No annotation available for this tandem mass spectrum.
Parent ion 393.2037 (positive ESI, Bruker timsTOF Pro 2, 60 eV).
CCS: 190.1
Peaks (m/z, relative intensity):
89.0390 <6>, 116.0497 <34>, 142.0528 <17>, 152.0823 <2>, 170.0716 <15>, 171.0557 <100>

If [M+H]+ is correct, the neutral compound is 393.2037 - 1.0073 = 392.1964 Da.
Taking C21H24N6O2 from the 86 candidates at 10 ppm (+0.9 ppm error, RDBE 13).
Breaking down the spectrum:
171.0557 C10H7N2O+, loss of C11H18N4O
170.0716 C10H8N3+, loss of C11H17N3O2
142.0528 C9H6N2+, loss of C12H19N4O2
Bond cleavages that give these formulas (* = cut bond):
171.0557 *C(=O)c1ccn(-c2ccccc2)n1
142.0528 *c1ccn(-c2ccccc2)n1
The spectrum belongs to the C21H24N6O2 compound CCOc1cc(C)nc(N2CCN(C(=O)c3ccn(-c4ccccc4)n3)CC2)n1.
